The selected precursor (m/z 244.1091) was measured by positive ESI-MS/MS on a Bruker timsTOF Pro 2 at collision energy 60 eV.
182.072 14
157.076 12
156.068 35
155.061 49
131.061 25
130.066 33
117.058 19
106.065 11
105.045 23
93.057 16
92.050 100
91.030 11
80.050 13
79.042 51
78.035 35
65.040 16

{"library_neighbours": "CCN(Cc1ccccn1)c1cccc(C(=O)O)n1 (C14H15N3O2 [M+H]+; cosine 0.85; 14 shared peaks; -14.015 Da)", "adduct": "[M+H]+", "candidate_formulas": "C7H19Cl2N5 (+0.3 ppm), C13H13N3O2 (+4.3 ppm), C7H15F2N3O4 (-5.1 ppm), C10H17ClF3N (+6.8 ppm); 15 CHNOPSFCl formulas within 10 ppm", "formula": "C13H13N3O2", "groups": "carboxylic acid, pyridine", "smiles": "c1ccc(N(C)Cc2ccccn2)nc1C(=O)O"}
